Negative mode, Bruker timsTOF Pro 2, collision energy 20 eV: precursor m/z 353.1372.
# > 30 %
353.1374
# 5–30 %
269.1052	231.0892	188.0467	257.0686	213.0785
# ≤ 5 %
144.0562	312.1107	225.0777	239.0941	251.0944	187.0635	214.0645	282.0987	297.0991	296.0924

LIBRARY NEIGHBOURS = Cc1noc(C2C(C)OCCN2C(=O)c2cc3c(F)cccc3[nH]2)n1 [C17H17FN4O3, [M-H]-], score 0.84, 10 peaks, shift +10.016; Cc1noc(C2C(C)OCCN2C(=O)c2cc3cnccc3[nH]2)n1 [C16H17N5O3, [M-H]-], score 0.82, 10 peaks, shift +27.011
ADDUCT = [M-H]-
CANDIDATE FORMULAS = C17H18N6O3 (+1.2 ppm), C16H22F4O4 (-2.7 ppm), C16H28ClFO3S (+3.7 ppm); 73 CHNOPSFCl formulas within 10 ppm
FORMULA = C17H18N6O3
FRAGMENTS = 312.1107 C15H14N5O3-; 269.1052 C14H13N4O2-; 231.0892 C11H11N4O2-; 213.0785 C11H9N4O-; 144.0562 C8H6N3-
SMILES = Cc1noc(C2C(C)OCCN2C(=O)c2cccc(-c3ncn[nH]3)c2)n1
